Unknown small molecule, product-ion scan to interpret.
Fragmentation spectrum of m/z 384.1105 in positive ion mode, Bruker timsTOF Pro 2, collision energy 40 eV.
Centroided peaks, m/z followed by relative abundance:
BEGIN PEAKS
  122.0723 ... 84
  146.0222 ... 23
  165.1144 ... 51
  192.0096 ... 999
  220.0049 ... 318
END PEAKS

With [M+H]+ as the ion type, we get M = 384.1105 - 1.0073 = 383.1032.
Accurate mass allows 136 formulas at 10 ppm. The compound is C16H16F3N5OS (+1.2 ppm, 10 rings plus double bonds).
Working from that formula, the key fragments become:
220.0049 C8H5F3NOS+, loss of C8H12N4
192.0096 C7H5F3NS+, loss of C9H12N4O
Confirmed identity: 1-[4-(pyrimidin-2-yl)piperazin-1-yl]-2-{[5-(trifluoromethyl)pyridin-2-yl]sulfanyl}ethan-1-one, C16H16F3N5OS, O=C(CSc1ccc(C(F)(F)F)cn1)N1CCN(c2ncccn2)CC1
